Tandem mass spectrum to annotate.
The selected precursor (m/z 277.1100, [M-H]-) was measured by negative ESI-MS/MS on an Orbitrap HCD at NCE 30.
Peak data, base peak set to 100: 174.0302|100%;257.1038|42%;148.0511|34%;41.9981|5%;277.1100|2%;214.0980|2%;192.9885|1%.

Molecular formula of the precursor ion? C13H14FN4O2-
From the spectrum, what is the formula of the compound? C13H15FN4O2
Write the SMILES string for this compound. O=C1NCc2cc(NC(=O)N3CCCC(F)C3)cnc21
